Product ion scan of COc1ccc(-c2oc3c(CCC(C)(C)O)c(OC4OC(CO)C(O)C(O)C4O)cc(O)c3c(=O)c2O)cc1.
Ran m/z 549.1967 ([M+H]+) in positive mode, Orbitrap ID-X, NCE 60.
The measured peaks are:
m/z	INTENSITY	assignment
313.0706	100	C17H13O6+
369.1327	8	C21H21O6+
